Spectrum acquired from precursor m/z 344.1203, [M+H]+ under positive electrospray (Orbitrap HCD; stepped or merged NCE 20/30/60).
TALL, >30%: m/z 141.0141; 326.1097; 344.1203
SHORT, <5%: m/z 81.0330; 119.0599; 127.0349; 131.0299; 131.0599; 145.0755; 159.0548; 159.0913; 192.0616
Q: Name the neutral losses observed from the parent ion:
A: H2O (water) to 326.1097
Q: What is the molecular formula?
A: C18H15F2N3O2
Q: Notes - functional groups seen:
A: amide, benzene ring, pyrazole, aryl fluoride
Q: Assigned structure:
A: Cc1c(NC(=O)c2cc(F)cc(F)c2)c(=O)n(-c2ccccc2)n1C
